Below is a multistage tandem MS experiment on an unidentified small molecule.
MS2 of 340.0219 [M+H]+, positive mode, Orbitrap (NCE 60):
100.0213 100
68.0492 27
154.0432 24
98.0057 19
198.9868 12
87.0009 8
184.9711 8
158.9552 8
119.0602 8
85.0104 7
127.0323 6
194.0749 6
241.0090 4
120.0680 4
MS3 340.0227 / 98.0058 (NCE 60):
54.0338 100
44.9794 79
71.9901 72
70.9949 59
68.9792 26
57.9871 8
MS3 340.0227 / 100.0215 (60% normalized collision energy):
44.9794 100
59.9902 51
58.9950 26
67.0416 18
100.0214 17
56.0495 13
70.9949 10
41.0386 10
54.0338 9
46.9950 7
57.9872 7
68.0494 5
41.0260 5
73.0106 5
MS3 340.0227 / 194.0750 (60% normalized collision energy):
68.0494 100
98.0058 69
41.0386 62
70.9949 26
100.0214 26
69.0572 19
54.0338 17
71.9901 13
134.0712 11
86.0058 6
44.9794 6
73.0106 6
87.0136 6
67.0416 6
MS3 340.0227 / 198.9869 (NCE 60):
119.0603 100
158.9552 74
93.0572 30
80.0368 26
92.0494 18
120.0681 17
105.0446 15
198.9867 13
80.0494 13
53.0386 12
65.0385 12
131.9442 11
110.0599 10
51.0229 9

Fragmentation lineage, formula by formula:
C12H15BrN5S+, minus C3H3BrN2 gives C9H12N3S+
C12H15BrN5S+, minus C5H7N3S gives C7H8BrN2+
Q: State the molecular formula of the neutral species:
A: C12H14BrN5S
Q: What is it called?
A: 5-{3-[(4-bromo-1H-pyrazol-1-yl)methyl]azetidin-1-yl}-3-cyclopropyl-1,2,4-thiadiazole
Q: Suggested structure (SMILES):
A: c1c(Br)cnn1CC1CN(c2nc(C3CC3)ns2)C1
